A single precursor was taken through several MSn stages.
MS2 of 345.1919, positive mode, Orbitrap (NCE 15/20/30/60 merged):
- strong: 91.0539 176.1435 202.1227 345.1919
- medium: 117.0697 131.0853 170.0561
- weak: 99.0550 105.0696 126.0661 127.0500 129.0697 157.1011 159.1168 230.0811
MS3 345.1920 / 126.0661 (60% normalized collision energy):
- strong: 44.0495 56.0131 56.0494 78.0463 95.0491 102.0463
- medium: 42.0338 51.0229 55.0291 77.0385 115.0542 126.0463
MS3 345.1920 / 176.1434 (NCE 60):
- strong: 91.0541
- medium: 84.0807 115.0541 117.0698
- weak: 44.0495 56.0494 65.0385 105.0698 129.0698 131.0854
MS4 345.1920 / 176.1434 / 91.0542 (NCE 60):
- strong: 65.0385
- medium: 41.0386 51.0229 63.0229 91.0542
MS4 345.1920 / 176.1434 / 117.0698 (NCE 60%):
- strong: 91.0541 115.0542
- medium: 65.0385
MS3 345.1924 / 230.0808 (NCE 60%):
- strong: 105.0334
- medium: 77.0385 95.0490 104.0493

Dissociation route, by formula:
C18H25N4O3+, minus C13H17NO2 gives C5H8N3O+
C18H25N4O3+, minus C6H7N3O3 gives C12H18N+, minus C5H11N gives C7H7+
C18H25N4O3+, minus C6H7N3O3 gives C12H18N+, minus C3H9N gives C9H9+
{"adduct": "[M+H]+", "formula": "C18H24N4O3", "smiles": "N(CCN1C(=O)CNC1=O)C(=O)N1CCC(Cc2ccccc2)CC1"}
